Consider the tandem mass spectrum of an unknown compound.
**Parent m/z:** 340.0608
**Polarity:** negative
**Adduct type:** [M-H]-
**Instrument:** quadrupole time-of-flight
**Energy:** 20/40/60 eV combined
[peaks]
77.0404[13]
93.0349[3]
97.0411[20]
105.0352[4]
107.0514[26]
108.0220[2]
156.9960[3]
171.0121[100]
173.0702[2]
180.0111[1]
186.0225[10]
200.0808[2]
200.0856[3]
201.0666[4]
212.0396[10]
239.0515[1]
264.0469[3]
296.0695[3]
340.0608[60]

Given [M-H]-, one obtains M = 340.0608 + 1.0073 = 341.0681 Da.
Searched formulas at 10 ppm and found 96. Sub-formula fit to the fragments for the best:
C13H15N3O6S -0.2 ppm, 100%
C15H12N5O3P +0.9 ppm, 99%
C12H13FN5O4P -2.5 ppm, 100%
C13H13ClFN5O3 -3.0 ppm, 100%
Result: C13H15N3O6S (-0.2 ppm, RDBE 8). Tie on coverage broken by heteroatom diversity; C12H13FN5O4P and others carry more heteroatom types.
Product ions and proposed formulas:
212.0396 C9H10NO3S-, loss of C4H4N2O3
186.0225 C7H8NO3S-, loss of C6H6N2O3
171.0121 C7H7O3S-, loss of C6H7N3O3
107.0514 C7H7O-, loss of C6H7N3O5S
105.0352 C7H5O-, loss of C6H9N3O5S
97.0411 C4H5N2O-, loss of C9H9NO5S
77.0404 C6H5-, loss of C7H9N3O6S
Fragment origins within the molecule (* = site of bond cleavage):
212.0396 *CCNS(=O)(=O)c1ccc(*)cc1OC
186.0225 *NS(=O)(=O)c1ccc(*)cc1OC
171.0121 *c1ccc(S(*)(=O)=O)c(OC)c1
107.0514 *c1ccc(*)c(OC)c1
Assigned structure COc1cc(C(=O)O)ccc1S(=O)(=O)NCCc1nc(C)no1; molecular formula C13H15N3O6S.
